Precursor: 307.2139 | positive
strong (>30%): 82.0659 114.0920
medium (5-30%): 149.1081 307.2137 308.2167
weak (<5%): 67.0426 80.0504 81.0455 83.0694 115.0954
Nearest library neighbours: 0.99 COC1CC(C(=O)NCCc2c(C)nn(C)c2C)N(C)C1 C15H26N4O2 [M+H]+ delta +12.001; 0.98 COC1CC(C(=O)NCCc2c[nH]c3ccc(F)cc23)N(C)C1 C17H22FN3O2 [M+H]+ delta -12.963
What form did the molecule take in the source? [M+H]+
Which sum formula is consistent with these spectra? C16H26N4O2
What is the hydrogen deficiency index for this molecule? 6
Structure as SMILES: N(Cc1ccn(C2CCCC2)n1)C(=O)C1CC(OC)CN1C
MS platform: Bruker timsTOF Pro 2
Collision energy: stepped 20/40/60 eV
Collision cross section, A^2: 178.0
